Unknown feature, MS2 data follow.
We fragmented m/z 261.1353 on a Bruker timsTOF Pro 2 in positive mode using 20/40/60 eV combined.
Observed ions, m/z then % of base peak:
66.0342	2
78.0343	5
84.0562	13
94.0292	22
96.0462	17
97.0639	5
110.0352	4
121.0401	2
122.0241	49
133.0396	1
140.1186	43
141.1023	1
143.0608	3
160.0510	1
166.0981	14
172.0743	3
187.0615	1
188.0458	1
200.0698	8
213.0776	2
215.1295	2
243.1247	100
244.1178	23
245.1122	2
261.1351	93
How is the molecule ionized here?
[M+H]+
Give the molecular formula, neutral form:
C13H16N4O2
Q: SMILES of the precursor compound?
CCCCc1cc(NC(=O)c2ccc(O)nc2)[nH]n1
